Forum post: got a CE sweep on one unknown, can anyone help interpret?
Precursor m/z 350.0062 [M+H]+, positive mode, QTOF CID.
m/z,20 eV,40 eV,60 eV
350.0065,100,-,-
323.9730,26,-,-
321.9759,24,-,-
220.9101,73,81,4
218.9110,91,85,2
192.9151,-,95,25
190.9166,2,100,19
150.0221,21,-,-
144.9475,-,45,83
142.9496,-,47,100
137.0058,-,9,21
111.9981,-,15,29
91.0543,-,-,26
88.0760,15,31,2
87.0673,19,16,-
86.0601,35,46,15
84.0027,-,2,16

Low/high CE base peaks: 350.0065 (C12H17BrNO4S+) / 142.9496 (C5H4Br+).
{"fragments": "321.9759 C10H13BrNO4S+; 218.9110 C6H4BrO2S+; 190.9166 C5H4BrOS+; 150.0221 C4H8NO3S+; 142.9496 C5H4Br+; 137.0058 C7H5OS+; 91.0543 C7H7+; 88.0760 C4H10NO+", "formula": "C12H16BrNO4S", "smiles": "CCOc1ccc(Br)cc1S(=O)(=O)N1CCOCC1"}
